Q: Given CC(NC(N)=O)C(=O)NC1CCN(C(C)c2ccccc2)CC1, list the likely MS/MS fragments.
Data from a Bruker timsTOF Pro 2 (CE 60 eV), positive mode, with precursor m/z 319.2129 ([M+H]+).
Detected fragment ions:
m/z	int
77.039	37
79.054	35
82.065	2
84.081	18
101.109	3
103.055	31
105.070	100
Collision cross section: 175.2
